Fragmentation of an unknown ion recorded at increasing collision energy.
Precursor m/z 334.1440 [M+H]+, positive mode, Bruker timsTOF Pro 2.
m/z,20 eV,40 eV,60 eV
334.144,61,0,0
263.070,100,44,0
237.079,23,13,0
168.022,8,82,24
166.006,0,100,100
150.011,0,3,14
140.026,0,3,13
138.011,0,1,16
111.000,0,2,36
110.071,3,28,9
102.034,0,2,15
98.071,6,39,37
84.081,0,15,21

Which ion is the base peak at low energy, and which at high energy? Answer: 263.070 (C12H12ClN4O+) and 166.006 (C8H5ClNO+), respectively.
1. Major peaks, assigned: 263.070 C12H12ClN4O+, 237.079 C12H14ClN2O+, 168.022 C8H7ClNO+, 166.006 C8H5ClNO+, 150.011 C8H5ClN+, 140.026 C7H7ClN+, 138.011 C7H5ClN+, 111.000 C6H4Cl+
2. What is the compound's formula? C16H20ClN5O
3. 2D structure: Cc1nnc(CNc2ccc(Cl)cc2C(=O)N2CCCC2)n1C
